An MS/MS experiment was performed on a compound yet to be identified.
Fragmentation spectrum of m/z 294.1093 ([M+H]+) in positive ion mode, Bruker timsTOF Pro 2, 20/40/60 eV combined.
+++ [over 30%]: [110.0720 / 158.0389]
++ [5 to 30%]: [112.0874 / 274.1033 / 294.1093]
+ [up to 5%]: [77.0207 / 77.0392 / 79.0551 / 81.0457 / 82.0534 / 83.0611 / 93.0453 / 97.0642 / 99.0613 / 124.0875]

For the [M+H]+ case the neutral comes to 294.1093 - 1.0073 = 293.1020 Da.
Within 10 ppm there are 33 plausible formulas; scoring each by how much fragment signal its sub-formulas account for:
C9H11F4N7 +2.8 ppm, 100%
C11H17F2N3O2S +3.6 ppm, 100%
C11H20FN3OS2 -4.0 ppm, 99%
C11H12FN7O2 -5.6 ppm, 100%
C8H13F2N7O3 -9.5 ppm, 100%
Peak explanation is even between C11H17F2N3O2S and C9H11F4N7. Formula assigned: C11H17F2N3O2S (+3.6 ppm, RDBE 4).
Fragment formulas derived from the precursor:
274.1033 C11H17FN3O2S+, loss of hydrogen fluoride (FH)
112.0874 C5H10N3+, loss of C6H8F2O2S
The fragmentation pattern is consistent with C1(F)(F)C(CS(=O)(=O)N(C)c2ccn(C)n2)C1(C)C, formula C11H17F2N3O2S.
